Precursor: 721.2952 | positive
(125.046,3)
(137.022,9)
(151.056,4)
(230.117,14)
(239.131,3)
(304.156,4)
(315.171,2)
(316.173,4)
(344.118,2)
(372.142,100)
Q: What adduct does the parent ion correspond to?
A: [2M+Na]+
Q: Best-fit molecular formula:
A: C18H23NO6
Q: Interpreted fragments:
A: 372.142 C18H23NNaO6+, 304.156 C17H22NO4+, 230.117 C14H16NO2+, 137.022 C7H5O3+
Q: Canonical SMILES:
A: N(CCC)(CC1COc2ccccc2O1)C(=O)C1CCC(C(=O)O)O1
Q: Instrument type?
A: Bruker timsTOF Pro 2
Q: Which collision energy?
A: 60 eV
Q: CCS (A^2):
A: 249.5
